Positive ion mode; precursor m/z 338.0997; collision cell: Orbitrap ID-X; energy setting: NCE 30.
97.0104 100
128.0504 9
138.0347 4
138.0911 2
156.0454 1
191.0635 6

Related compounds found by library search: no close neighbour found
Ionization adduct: [M+H]+
Neutral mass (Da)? 337.0919
Formulas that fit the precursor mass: C15H19N3O2S2 (+1.6 ppm), C12H20FN3O3S2 (-1.7 ppm), C11H15F3N5O2P (+2.6 ppm), C10H11F4N7O2 (+4.1 ppm); 43 CHNOPSFCl formulas within 5 ppm
Which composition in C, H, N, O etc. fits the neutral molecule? C15H19N3O2S2
Precursor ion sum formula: C15H20N3O2S2+
Product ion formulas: 128.0504 C9H6N+
Molecular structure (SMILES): CS(=O)(=O)c1ccc(N2CCN(Cc3cccs3)CC2)nc1
